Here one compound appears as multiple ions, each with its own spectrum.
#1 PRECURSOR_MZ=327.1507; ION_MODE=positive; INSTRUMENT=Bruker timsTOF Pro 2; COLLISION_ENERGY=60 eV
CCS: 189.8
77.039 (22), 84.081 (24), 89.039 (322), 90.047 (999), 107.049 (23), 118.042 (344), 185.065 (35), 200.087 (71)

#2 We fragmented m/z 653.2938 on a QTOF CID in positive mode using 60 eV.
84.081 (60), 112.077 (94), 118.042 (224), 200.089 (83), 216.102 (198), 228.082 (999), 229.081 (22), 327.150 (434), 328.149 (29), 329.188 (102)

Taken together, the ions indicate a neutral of 326.1434 from 327.1507 as [M+H]+; 326.1433 from 653.2938 as [2M+H]+.
1. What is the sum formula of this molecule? C19H19FN2O2
2. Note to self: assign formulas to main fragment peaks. from the [2M+H]+ precursor, 327.150 C19H20FN2O2+, 228.082 C14H11FNO+, 216.102 C13H14NO2+, 112.077 C6H10NO+, 84.081 C5H10N+
3. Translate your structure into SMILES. C1CCCC(=O)N1Cc1ccc(C(=O)Nc2ccc(F)cc2)cc1
